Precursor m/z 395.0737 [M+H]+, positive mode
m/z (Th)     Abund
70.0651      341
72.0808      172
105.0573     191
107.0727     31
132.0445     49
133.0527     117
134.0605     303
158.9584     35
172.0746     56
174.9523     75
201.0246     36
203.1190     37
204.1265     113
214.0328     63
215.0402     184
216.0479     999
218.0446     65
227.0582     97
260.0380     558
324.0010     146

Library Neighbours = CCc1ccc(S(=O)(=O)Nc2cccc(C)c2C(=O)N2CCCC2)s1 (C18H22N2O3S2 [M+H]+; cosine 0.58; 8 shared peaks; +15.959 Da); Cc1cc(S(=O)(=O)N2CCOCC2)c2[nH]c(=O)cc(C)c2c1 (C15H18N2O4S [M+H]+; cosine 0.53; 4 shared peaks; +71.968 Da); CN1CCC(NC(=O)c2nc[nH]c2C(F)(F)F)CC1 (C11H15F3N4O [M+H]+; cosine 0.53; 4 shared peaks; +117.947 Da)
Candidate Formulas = C17H18N2O5S2 (+1.8 ppm), C12H11ClF4N8O (-4.1 ppm), C15H17F3N2O3S2 (+8.0 ppm), C16H17ClF2O7 (+8.5 ppm), C20H18ClF2O2P (-9.3 ppm); 220 CHNOPSFCl formulas within 10 ppm
Formula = C17H18N2O5S2
Fragments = 324.0010 C13H10NO5S2+; 204.1265 C12H16N2O+; 174.9523 C5H3O3S2+; 134.0605 C8H8NO+; 133.0527 C8H7NO+; 105.0573 C7H7N+; 72.0808 C4H10N+; 70.0651 C4H8N+
Groups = carboxylic acid; amide; aniline nitrogen; sulfonamide; benzene ring; pyrrolidine; thiophene
Smiles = Cc1cccc(C(=O)N2CCCC2)c1NS(=O)(=O)c1csc(C(=O)O)c1
Name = 4-{[2-methyl-6-(pyrrolidine-1-carbonyl)phenyl]sulfamoyl}thiophene-2-carboxylic acid
Instrument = Bruker timsTOF Pro 2
Collision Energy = 40 eV
Ccs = 186.1
